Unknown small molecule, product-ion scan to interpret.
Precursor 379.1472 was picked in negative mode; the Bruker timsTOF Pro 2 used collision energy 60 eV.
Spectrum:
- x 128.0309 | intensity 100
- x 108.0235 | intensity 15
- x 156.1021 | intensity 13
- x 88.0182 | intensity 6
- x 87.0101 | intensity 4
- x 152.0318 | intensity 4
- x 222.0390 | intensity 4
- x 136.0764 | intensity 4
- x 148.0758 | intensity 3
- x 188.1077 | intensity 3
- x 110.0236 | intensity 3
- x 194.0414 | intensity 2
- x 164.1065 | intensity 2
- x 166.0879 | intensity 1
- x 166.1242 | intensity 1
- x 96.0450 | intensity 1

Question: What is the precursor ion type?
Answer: [M-H]-
Question: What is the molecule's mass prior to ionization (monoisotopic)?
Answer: 380.1548
Question: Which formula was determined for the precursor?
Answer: C19H21F2N2O4-
Question: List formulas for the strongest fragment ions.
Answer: 156.1021 C8H14NO2-, 128.0309 C6H4F2N-, 108.0235 C6H3FN-
Question: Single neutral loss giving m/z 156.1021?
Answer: C11H7F2NO2
Question: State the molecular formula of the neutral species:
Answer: C19H22F2N2O4
Question: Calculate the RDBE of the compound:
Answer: 9
Question: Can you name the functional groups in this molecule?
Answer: carboxylic acid; amide; lactam; benzene ring; piperidine; aryl fluoride
Question: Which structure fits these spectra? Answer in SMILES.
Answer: O=C(O)CCC1CCCN(C(=O)C2CC(=O)N(c3cc(F)cc(F)c3)C2)C1
